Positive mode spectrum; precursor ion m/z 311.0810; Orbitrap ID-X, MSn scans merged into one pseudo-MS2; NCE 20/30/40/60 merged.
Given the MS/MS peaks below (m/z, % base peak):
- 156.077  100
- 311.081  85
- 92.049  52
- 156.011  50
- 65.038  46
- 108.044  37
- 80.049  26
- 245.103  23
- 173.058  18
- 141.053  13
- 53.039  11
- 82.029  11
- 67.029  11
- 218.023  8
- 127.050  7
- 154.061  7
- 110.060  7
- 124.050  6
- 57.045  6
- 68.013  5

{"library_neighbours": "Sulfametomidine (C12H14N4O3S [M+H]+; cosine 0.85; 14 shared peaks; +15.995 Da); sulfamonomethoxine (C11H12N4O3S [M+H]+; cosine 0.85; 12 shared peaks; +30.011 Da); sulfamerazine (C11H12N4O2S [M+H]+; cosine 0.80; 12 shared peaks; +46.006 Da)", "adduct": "[M+H]+", "candidate_formulas": "C12H14N4O4S (+0.5 ppm), C20H10N2O2 (-1.6 ppm), C8H18F3N2O3PS (+3.0 ppm), C15H13F3N2S (-4.6 ppm); 35 CHNOPSFCl formulas within 5 ppm", "formula": "C12H14N4O4S", "precursor_ion": "C12H15N4O4S+", "fragments": "218.023 C6H8N3O4S+; 156.077 C6H10N3O2+; 156.011 C6H6NO2S+; 154.061 C6H8N3O2+; 141.053 C5H7N3O2+; 127.050 C5H7N2O2+; 124.050 C5H6N3O+; 92.049 C6H6N+", "class": "Benzene and substituted derivatives / Benzenesulfonamides", "smiles": "COc1cc(NS(=O)(=O)c2ccc(N)cc2)nc(OC)n1", "name": "sulfadimethoxine"}
